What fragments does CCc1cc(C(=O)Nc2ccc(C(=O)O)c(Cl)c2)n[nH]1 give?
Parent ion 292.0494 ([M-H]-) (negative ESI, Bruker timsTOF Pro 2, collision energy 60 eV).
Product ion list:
# large [above 30% of base peak]
90.0353 [C6H4N-] / 95.0622 [C5H7N2-] / 126.0108 [C6H5ClN-]
# medium [5-30%]
80.0378 [C4H4N2-] / 92.0140 [C5H2NO-] / 116.0142 [C7H2NO-] / 134.0260 [C7H4NO2-]
# small [below 5%]
65.9983 / 91.0196 [C6H3O-] / 157.0411 / 183.0483
Collision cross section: 166.1
